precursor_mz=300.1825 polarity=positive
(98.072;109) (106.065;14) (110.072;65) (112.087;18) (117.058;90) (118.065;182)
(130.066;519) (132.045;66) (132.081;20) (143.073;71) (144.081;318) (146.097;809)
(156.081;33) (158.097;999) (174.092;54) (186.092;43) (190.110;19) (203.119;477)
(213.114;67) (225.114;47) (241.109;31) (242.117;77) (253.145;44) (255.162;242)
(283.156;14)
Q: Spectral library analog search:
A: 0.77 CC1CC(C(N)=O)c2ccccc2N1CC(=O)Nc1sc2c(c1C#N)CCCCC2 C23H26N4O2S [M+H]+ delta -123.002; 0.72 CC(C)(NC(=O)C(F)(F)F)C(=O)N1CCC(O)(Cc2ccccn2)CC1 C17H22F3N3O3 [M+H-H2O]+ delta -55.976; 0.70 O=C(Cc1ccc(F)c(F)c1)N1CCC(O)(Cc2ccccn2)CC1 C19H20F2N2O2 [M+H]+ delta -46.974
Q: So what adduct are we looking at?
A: [M+H]+
Q: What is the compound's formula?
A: C16H21N5O
Q: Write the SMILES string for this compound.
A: CC1CC(C(N)=O)c2ccccc2N1Cc1n[nH]c(CC)n1
Q: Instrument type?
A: Bruker timsTOF Pro 2
Q: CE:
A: 40 eV
Q: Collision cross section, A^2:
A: 167.2
